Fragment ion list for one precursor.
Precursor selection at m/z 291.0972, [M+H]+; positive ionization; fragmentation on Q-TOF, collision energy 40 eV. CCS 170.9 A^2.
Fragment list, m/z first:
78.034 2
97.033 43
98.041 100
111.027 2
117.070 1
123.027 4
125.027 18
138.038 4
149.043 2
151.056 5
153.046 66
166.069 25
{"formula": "C15H15FN2OS", "smiles": "CCC1c2ccsc2CCN1C(=O)c1ccncc1F"}
